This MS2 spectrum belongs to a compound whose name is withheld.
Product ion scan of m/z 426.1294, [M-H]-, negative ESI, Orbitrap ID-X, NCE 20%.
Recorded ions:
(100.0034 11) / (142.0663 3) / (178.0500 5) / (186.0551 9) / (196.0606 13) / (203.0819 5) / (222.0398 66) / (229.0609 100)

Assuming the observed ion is [M-H]-, M is 426.1294 + 1.0073 = 427.1367 Da.
Searched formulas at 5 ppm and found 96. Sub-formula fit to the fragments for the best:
C15H22N7O6P -0.6 ppm, 100%
C14H18FN9O6 +0.6 ppm, 100%
C21H21N3O7 -3.0 ppm, 100%
Parsimony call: C21H21N3O7 (-3.0 ppm, RDBE 13) beats C15H22N7O6P, which covers the fragments equally but needs more heteroatom kinds.
Formulas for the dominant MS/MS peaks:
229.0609 C12H9N2O3-, loss of C9H11NO4
222.0398 C10H8NO5-, loss of C11H12N2O2
203.0819 C11H11N2O2-, loss of C10H9NO5
196.0606 C9H10NO4-, loss of C12H10N2O3
186.0551 C11H8NO2-, loss of C10H12N2O5
178.0500 C9H8NO3-, loss of C12H12N2O4
100.0034 C3H2NO3-, loss of C18H18N2O4
Which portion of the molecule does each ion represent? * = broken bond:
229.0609 *C(=O)NC(Cc1c[nH]c2ccccc12)C(=O)O
222.0398 *C(=O)Nc1cc(OC)c(OC)cc1C(=O)O
203.0819 *NC(Cc1c[nH]c2ccccc12)C(=O)O
196.0606 *Nc1cc(OC)c(OC)cc1C(=O)O
The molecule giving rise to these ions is COc1cc(NC(=O)NC(Cc2c[nH]c3ccccc23)C(=O)O)c(C(=O)O)cc1OC (C21H21N3O7).
